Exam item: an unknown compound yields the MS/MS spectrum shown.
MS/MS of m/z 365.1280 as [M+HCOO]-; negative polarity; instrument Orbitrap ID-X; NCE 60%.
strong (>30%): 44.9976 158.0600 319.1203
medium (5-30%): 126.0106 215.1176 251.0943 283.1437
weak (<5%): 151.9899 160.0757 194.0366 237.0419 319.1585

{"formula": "C17H21ClN2O2", "smiles": "O=C(NC1CCCCC1)c1cc(NC(=O)C2CC2)ccc1Cl"}
